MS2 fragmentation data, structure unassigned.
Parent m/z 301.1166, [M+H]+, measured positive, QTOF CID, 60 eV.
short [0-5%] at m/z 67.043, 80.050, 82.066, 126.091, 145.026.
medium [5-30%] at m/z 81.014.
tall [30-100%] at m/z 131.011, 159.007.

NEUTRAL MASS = 300.1086
FORMULA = C14H15F3N2O2
RDBE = 7
SMILES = CN1CCOC2CN(C(=O)c3c(F)ccc(F)c3F)CC21
